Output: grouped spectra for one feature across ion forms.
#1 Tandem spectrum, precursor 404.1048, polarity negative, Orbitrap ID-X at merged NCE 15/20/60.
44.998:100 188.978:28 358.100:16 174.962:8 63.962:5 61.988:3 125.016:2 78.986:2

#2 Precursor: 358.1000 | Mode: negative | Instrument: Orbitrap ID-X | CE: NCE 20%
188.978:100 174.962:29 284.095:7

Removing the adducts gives 359.1066 from 404.1048 as [M+HCOO]-; 359.1073 from 358.1000 as [M-H]-.
Give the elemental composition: C15H22ClN3O3S. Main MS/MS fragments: from the [M+HCOO]- precursor, 358.100 C15H21ClN3O3S-, 188.978 C7H6ClO2S-, 174.962 C6H4ClO2S-, 63.962 O2S-. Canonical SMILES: CCN1CCN(C(=O)NCCS(=O)(=O)c2ccc(Cl)cc2)CC1.
